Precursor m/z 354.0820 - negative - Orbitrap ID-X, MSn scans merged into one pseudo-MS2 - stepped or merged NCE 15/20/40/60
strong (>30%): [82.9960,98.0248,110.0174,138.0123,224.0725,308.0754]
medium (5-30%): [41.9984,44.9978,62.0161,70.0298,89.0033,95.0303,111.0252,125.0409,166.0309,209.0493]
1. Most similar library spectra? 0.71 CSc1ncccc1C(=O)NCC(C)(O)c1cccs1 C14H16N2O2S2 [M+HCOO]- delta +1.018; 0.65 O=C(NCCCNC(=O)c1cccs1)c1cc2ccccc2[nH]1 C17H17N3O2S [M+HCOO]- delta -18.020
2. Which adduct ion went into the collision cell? [M+HCOO]-
3. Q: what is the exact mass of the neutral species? 309.0835
4. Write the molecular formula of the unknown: C15H16FNO3S
5. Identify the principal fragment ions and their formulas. 308.0754 C15H15FNO3S-, 224.0725 C11H11FNO3-, 110.0174 C6H3FO-, 98.0248 C4H4NO2-, 82.9960 C4H3S-
6. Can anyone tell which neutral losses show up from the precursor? CH2O2 (formic acid from the adduct) to 308.0754
7. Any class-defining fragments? 41.9984 = cyanate
8. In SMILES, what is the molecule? COc1ccc(C(=O)NCC(C)(O)c2cccs2)cc1F
